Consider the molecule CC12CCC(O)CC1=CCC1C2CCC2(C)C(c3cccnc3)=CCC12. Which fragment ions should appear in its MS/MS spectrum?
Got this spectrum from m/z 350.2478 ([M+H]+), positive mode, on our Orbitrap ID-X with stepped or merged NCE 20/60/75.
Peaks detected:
DOMINANT, > 30 % at m/z 156.0809 [C11H10N+], 157.0887 [C11H11N+], 350.2480 [C24H32NO+].
INTERMEDIATE, 5–30 % at m/z 143.0730 [C10H9N+], 144.0810 [C10H10N+], 153.0699 [C12H9+], 158.0966 [C11H12N+], 170.0966 [C12H12N+], 172.1124 [C12H14N+], 196.1123 [C14H14N+], 197.1201 [C14H15N+], 334.2168 [C23H28NO+].
